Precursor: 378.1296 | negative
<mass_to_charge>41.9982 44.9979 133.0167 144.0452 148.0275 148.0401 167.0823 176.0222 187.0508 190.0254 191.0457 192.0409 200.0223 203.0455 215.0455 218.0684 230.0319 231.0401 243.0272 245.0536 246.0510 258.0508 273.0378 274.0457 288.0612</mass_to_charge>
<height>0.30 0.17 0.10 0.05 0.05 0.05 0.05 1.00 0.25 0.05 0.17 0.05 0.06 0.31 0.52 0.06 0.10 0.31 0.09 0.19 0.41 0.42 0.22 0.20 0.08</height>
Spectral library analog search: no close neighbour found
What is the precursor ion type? [M+HCOO]-
How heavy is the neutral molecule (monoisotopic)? 333.1325
Elemental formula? C16H19N3O5
Signature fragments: 41.9982 = cyanate
Chemical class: Organoheterocyclic compounds > Diazines > Pyrimidines and pyrimidine derivatives
Compound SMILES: COC1=Cc2c(nc3n(c2=O)C(C)C(=O)NC3(O)C(C)C)OC=C1
Instrument: Orbitrap ID-X
Collision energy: 60% (normalized)
